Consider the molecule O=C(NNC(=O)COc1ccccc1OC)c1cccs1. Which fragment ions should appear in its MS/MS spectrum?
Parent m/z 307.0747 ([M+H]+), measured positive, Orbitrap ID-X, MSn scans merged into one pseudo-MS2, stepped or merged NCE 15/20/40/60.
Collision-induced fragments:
110.9897 999
155.0271 390
85.0104 173
82.9948 142
71.0238 104
112.0214 92
122.0359 71
110.0360 58
